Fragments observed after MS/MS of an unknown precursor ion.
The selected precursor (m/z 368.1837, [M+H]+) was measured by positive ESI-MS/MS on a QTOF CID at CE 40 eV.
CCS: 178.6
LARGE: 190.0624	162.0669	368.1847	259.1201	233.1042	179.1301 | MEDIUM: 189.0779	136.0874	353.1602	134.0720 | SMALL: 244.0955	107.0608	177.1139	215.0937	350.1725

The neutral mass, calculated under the [M+H]+ assumption, is 368.1837 - 1.0073 = 367.1764 Da.
Of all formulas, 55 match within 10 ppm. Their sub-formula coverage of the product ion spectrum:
C15H22FN7O3 -1.1 ppm, 99%
C18H21N7O2 +2.0 ppm, 100%
C16H26N5O3P -2.5 ppm, 99%
C15H25ClF3N5 +3.7 ppm, 97%
C17H25N3O6 +5.7 ppm, 100%
Equally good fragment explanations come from C18H21N7O2 and C17H25N3O6. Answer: C18H21N7O2, with +2.0 ppm error and RDBE 12.
Assign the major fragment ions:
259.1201 C13H15N4O2+, loss of C5H7N3
233.1042 C11H13N4O2+, loss of C7H9N3
190.0624 C9H8N3O2+, loss of C9H14N4
179.1301 C9H15N4+, loss of C9H7N3O2
162.0669 C8H8N3O+, loss of C10H14N4O
Bond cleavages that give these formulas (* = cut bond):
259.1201 *CCN(CC*)C(=O)c1cc(C)nc2c1c(=O)[nH]n2C
190.0624 *C(=O)c1cc(C)nc2c1c(=O)[nH]n2C
179.1301 *N1CCN(c2ccnc(C)n2)CC1
162.0669 *c1cc(C)nc2c1c(=O)[nH]n2C
The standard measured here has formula C18H21N7O2 and structure c1(N2CCN(C(=O)c3cc(C)nc4c3c(=O)[nH]n4C)CC2)ccnc(C)n1.
